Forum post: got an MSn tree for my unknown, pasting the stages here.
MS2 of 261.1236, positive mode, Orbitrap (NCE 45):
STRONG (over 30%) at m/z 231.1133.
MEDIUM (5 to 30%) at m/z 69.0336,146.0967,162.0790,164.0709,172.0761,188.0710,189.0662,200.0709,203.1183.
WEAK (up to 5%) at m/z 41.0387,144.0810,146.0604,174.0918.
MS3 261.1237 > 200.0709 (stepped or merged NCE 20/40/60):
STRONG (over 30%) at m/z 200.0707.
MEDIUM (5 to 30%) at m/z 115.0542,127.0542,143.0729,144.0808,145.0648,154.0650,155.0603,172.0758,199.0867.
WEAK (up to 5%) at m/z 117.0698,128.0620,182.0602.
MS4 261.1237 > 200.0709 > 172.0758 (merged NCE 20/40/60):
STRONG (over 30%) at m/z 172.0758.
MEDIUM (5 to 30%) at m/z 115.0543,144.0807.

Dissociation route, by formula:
C14H17N2O3+ -(C2H7NO)-> C12H10NO2+ -(CO)-> C11H10NO+
1. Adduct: [M+H]+
2. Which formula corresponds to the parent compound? C14H16N2O3
3. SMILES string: CN1Cc2c(NC(=O)C3(C)COC3)cccc2C1=O
4. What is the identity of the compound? 3-methyl-N-(2-methyl-1-oxo-2,3-dihydro-1H-isoindol-4-yl)oxetane-3-carboxamide
